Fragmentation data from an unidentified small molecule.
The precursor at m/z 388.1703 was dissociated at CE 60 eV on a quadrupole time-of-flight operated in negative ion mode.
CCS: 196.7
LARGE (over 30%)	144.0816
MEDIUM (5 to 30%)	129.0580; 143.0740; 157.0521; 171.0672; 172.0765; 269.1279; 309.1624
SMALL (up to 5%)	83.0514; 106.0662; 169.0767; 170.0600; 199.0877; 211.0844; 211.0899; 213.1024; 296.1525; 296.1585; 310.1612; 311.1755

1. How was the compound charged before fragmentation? [M-H]-
2. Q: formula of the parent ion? C20H26N3O3S-
3. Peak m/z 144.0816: C10H10N-
4. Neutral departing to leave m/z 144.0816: C10H16N2O3S
5. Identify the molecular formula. C20H27N3O3S
6. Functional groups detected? amide, benzene ring, indole, morpholine
7. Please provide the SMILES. CCc1cccc2c(C(=O)N3CCOC4(CCS(=O)(=NC)CC4)C3)c[nH]c12
